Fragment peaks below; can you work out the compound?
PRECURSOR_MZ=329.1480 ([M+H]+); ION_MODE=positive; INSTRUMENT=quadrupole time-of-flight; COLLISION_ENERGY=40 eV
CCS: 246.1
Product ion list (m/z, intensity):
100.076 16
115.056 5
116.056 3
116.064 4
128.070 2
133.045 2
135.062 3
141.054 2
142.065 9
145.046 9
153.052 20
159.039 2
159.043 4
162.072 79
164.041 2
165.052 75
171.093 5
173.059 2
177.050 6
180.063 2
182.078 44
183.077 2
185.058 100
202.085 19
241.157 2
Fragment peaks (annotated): 153.052 C9H7F2+, 100.076 C5H10NO+
Which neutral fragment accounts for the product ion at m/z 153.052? C7H13FN2O2
Formula: C16H19F3N2O2
2D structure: c1cccc(C(F)(F)F)c1C1CC1NC(=O)CNC(=O)CCC
